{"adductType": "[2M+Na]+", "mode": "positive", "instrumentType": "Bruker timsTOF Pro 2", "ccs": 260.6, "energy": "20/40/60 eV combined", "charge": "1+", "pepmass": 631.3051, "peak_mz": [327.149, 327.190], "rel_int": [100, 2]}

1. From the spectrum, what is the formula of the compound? C17H21FN2O2
